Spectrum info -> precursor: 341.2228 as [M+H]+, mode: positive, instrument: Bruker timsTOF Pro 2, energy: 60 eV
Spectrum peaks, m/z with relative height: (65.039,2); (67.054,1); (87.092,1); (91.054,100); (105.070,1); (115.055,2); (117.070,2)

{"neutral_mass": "340.2151", "precursor_ion": "C21H29N2O2+", "fragments": "91.054 C7H7+", "diagnostic_ions": "91.054 = benzyl/tropylium", "formula": "C21H28N2O2", "rdbe": "9", "groups": "amide, benzene ring, piperazine", "name": "1-(1-benzylcyclobutanecarbonyl)-4-cyclobutanecarbonylpiperazine", "smiles": "C1(Cc2ccccc2)(C(=O)N2CCN(C(=O)C3CCC3)CC2)CCC1"}
